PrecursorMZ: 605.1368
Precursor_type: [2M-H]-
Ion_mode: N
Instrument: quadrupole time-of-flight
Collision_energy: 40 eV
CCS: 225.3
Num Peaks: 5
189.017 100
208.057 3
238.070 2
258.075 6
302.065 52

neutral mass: 303.0718
formula: C13H12F3NO4
rdbe: 7
smiles: O=C(O)C1COCCN1C(=O)c1cccc(C(F)(F)F)c1
